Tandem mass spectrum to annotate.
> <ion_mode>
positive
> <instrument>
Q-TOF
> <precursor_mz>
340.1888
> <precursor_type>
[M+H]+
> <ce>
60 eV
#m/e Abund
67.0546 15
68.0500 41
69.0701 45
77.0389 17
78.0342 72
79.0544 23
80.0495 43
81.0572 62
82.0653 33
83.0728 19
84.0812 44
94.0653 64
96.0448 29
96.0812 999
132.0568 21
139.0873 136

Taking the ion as [M+H]+, the neutral mass is 340.1888 - 1.0073 = 339.1815 Da.
Elemental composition C17H21N7O (+2.3 ppm, RDBE 11), picked from 33 formulas within 10 ppm.
Can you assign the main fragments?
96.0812 C6H10N+, loss of C11H12N6O
94.0653 C6H8N+, loss of C11H14N6O
84.0812 C5H10N+, loss of C12H12N6O
82.0653 C5H8N+, loss of C12H14N6O
81.0572 C5H7N+, loss of C12H15N6O
80.0495 C5H6N+, loss of C12H16N6O
78.0342 C5H4N+, loss of C12H18N6O
69.0701 C5H9+, loss of C12H13N7O
68.0500 C4H6N+, loss of C13H16N6O
Give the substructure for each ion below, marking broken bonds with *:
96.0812 *CC1CCCN1C*
94.0653 *CC1CCCN1C*
80.0495 *c1ccccn1
78.0342 *c1ccccn1
Final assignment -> 2-[5-({2-[(3,5-dimethyl-1H-1,2,4-triazol-1-yl)methyl]pyrrolidin-1-yl}methyl)-1,2,4-oxadiazol-3-yl]pyridine, C17H21N7O, C1CCN(Cc2nc(-c3ccccn3)no2)C1Cn1nc(C)nc1C
